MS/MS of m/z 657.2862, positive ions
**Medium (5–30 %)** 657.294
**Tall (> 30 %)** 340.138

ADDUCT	[2M+Na]+
FORMULA	C15H19N5O3
PRECURSOR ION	C30H38N10NaO6+
FRAGMENTS	340.138 C15H19N5NaO3+
INSTRUMENT	Bruker timsTOF Pro 2
COLLISION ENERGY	20 eV
CCS	247.6
